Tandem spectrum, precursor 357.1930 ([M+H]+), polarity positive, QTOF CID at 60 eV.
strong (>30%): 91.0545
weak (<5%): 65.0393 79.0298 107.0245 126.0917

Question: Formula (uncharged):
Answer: C19H24N4O3
Question: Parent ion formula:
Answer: C19H25N4O3+
Question: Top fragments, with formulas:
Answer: 91.0545 C7H7+; 79.0298 C4H3N2+
Question: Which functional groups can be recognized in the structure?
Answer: amide, alcohol, tertiary amine, benzene ring, morpholine, pyrimidine
Question: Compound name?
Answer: N-{[(3S,5R)-4-benzyl-3-(hydroxymethyl)-5-methylmorpholin-3-yl]methyl}pyrimidine-2-carboxamide
Question: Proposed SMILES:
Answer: CC1COCC(CO)(CNC(=O)c2ncccn2)N1Cc1ccccc1
